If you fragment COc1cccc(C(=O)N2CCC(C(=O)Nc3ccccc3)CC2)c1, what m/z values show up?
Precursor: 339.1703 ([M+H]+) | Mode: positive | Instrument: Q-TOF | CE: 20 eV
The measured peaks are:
107.0490	2
121.0652	5
135.0445	100
144.0812	7
187.1236	5
218.1179	18
246.1129	47
339.1706	66
